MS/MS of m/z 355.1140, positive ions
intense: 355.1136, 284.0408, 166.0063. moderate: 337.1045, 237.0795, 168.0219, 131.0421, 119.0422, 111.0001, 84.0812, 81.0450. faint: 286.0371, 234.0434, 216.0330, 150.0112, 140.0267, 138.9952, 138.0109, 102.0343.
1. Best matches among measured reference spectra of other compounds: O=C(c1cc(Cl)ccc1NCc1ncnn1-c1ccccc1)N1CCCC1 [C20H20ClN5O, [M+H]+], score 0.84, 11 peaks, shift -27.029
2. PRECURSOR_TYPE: [M+H]+
3. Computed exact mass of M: 354.1059
4. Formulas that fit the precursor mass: C14H24FO5PS (+0.3 ppm), C16H17ClF2N4O (+2.3 ppm), C16H22F4S2 (-9.0 ppm); 107 CHNOPSFCl formulas within 10 ppm
5. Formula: C16H17ClF2N4O
6. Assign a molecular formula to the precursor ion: C16H18ClF2N4O+
7. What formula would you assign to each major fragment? 337.1045 C16H16ClF2N4+, 284.0408 C12H9ClF2N3O+, 237.0795 C12H14ClN2O+, 168.0219 C8H7ClNO+, 166.0063 C8H5ClNO+, 131.0421 C5H5F2N2+, 119.0422 C4H5F2N2+, 81.0450 C4H5N2+
8. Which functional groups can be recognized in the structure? amide, aniline nitrogen, benzene ring, pyrrolidine, imidazole, aryl chloride
9. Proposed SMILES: c1cn(C(F)F)c(CNc2ccc(Cl)cc2C(=O)N2CCCC2)n1
10. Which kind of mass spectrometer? Bruker timsTOF Pro 2
11. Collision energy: stepped 20/40/60 eV
12. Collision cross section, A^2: 179.7
